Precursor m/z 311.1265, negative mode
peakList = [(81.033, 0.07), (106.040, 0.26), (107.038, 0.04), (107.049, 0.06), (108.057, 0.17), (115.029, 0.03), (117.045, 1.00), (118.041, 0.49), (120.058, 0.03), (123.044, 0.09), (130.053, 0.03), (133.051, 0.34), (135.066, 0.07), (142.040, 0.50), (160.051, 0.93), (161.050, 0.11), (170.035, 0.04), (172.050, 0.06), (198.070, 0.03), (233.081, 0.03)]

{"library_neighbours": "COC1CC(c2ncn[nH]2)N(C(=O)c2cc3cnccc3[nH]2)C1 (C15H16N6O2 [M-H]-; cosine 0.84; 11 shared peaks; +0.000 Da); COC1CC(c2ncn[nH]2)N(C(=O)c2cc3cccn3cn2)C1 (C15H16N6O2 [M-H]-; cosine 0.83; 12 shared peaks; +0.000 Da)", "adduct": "[M-H]-", "formula": "C15H16N6O2", "fragments": "160.051 C8H6N3O-; 142.040 C8H4N3-; 117.045 C7H5N2-", "smiles": "COC1CC(c2ncn[nH]2)N(C(=O)c2cccc3[nH]ncc23)C1", "name": "4-[(2S,4R)-4-methoxy-2-(1H-1,2,4-triazol-5-yl)pyrrolidine-1-carbonyl]-1H-indazole", "instrument": "Bruker timsTOF Pro 2", "collision_energy": "40 eV", "ccs": "186.6"}
